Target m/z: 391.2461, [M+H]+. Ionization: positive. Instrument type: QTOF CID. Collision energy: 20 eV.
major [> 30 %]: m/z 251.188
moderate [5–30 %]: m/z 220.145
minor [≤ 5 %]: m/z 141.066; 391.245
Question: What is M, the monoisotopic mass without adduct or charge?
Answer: 390.2379
Question: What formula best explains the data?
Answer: C19H30N6O3
Question: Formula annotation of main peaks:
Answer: 251.188 C13H23N4O+, 220.145 C12H18N3O+
Question: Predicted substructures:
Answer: amide, urea, pyrrolidine, pyrazole
Question: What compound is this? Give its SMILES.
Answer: CC(C)n1ccc(C(=O)N(C)CC2CCCN2C(=O)CN2CCCNC2=O)n1
